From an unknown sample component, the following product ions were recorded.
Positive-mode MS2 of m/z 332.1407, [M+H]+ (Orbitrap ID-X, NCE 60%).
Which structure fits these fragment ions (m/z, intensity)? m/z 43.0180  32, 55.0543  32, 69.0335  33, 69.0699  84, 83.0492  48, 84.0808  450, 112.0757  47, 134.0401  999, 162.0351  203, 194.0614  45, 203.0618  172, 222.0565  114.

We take [M+H]+, so the intact neutral weighs 332.1407 - 1.0073 = 331.1334 Da.
Candidates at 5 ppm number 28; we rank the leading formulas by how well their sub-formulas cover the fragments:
C17H18FN3O3 +0.6 ppm, 100%
C10H26N3O5PS +1.0 ppm, 100%
C10H18FN9OS -1.5 ppm, 92%
C11H19FN7O2P +3.7 ppm, 92%
C11H26ClN3O4S +0.5 ppm, 89%
Coverage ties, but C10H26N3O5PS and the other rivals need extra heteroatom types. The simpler C17H18FN3O3 is right (+0.6 ppm; RDBE 10).
What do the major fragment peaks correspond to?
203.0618 C11H8FN2O+, loss of C6H11NO2
162.0351 C9H5FNO+, loss of C8H14N2O2
134.0401 C8H5FN+, loss of C9H14N2O3
112.0757 C6H10NO+, loss of C11H9FN2O2
84.0808 C5H10N+, loss of C12H9FN2O3; tetrahydropyridinium (piperidine type)
83.0492 C5H7O+, loss of C12H12FN3O2
69.0699 C5H9+, loss of C12H10FN3O3
Possible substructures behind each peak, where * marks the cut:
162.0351 *c1nc(-c2ccccc2F)oc1*
112.0757 *C1C(=O)NCCC1C
The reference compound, Cc1oc(-c2ccccc2F)nc1C(=O)NC1C(=O)NCCC1C, has the formula C17H18FN3O3.
